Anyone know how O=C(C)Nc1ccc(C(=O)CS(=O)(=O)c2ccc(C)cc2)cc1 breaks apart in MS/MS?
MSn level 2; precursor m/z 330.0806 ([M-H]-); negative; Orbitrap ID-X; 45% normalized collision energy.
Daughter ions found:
63.962, 376 / 107.050, 405 / 134.061, 303 / 147.069, 441 / 154.010, 628 / 155.017, 1000 / 160.041, 171 / 169.033, 337 / 175.064, 432 / 195.012, 386 / 224.109, 250 / 330.082, 207
